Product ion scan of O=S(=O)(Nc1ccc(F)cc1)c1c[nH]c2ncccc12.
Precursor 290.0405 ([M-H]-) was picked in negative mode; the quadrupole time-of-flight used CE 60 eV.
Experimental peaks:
88.019 (3, C6H2N-), 115.030 (62, C7H3N2-), 116.038 (45, C7H4N2-), 117.046 (100, C7H5N2-), 132.033 (4)
Ion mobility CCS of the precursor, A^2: 156.5
